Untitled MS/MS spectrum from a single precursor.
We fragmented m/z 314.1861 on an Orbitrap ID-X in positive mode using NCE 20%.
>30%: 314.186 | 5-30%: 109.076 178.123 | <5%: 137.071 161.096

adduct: [M+H]+
formula: C18H23N3O2
groups: amide, methoxy, benzene ring, pyrrolidine, pyrazole
smiles: COc1ccc(C2CCN(C(=O)Cc3c(C)n[nH]c3C)C2)cc1
